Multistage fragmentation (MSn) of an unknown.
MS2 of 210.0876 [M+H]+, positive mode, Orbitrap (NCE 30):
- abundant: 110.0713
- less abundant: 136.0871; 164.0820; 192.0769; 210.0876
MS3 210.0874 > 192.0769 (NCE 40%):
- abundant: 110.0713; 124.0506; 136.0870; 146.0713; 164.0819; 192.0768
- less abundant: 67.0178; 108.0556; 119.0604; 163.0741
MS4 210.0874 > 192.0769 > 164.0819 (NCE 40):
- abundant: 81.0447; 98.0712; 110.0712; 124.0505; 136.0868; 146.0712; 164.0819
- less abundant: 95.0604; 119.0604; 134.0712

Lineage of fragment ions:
C9H12N3O3+ -(H2O)-> C9H10N3O2+ -(CO)-> C8H10N3O+
{"formula": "C9H11N3O3", "smiles": "Cn1ccc(N2CC(C(=O)O)CC2=O)n1"}
